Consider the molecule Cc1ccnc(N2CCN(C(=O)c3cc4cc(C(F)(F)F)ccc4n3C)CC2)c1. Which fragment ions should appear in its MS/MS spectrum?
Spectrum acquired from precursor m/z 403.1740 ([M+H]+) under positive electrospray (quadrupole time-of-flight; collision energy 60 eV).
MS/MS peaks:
moz = 157.0268, I = 100.0; moz = 198.0534, I = 16.5; moz = 226.0480, I = 48.5
